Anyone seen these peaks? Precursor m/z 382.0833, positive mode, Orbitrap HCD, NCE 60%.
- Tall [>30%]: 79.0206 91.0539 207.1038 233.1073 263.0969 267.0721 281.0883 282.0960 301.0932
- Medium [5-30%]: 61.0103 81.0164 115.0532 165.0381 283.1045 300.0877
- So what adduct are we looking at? [M+H]+
- Candidate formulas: C17H14F3N3O2S (+0.4 ppm), C12H17F6N3S2 (-2.1 ppm), C13H16N7O3PS (-3.3 ppm); 78 CHNOPSFCl formulas within 5 ppm
- What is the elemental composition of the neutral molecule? C17H14F3N3O2S
- Assign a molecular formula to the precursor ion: C17H15F3N3O2S+
- Structure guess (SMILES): Cc1ccc(-c2cc(C(F)(F)F)nn2-c2ccc(S(N)(=O)=O)cc2)cc1
- Name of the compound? celecoxib
